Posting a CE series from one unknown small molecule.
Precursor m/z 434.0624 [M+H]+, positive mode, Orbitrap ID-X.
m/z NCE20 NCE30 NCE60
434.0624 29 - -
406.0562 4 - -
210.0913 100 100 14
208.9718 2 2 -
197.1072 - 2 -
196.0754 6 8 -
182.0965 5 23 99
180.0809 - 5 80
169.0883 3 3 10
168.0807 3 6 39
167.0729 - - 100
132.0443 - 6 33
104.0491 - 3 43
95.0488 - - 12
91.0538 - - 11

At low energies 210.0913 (C14H12NO+) dominates the spectrum; 167.0729 (C12H9N+) does so at high energies.
FORMULA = C21H16BrN5O
SMILES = O=C(Cn1nnnc1-c1ccc(Br)cc1)N(c1ccccc1)c1ccccc1
